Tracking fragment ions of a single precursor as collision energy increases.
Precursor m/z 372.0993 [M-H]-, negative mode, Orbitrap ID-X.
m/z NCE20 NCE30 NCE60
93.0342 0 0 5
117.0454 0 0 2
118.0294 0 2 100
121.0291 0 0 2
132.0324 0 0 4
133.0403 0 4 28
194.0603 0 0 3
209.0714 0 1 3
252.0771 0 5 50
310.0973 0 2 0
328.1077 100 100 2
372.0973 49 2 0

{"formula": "C21H15N3O4", "class": "Organoheterocyclic compounds > Azoles > Triazoles", "smiles": "O=C(O)c1ccc(-n2nc(-c3ccccc3O)nc2-c2ccccc2O)cc1", "name": "Deferasirox"}
